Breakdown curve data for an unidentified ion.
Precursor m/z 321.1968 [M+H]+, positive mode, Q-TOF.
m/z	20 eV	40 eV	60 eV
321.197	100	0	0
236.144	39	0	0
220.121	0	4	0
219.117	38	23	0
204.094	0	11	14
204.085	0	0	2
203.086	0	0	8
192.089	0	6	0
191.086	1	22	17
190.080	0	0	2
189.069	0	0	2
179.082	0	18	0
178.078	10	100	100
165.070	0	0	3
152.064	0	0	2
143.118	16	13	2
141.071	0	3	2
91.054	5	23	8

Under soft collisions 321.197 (C21H25N2O+) leads; under hard collisions 178.078 (C14H10+) leads.
fragments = 236.144 C17H18N+, 219.117 C17H15+, 204.094 C16H12+, 191.086 C15H11+, 178.078 C14H10+, 143.118 C7H15N2O+, 91.054 C7H7+
formula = C21H24N2O
smiles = CCCNC(=O)NCC1CC2c3ccccc3C1c1ccccc12
name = 3-propyl-1-({tetracyclo[6.6.2.0^{2,7}.0^{9,14}]hexadeca-2,4,6,9,11,13-hexaen-15-yl}methyl)urea
